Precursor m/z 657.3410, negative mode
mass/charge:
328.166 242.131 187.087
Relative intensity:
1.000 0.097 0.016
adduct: [2M-H]-
neutral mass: 329.1739
formula: C18H23N3O3
fragments: 328.166 C18H22N3O3-; 242.131 C14H16N3O-
smiles: CC(CC(=O)O)N1CCN(C(=O)c2cn(C)c3ccccc23)CC1
instrument: Bruker timsTOF Pro 2
collision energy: 40 eV
ccs: 251.1
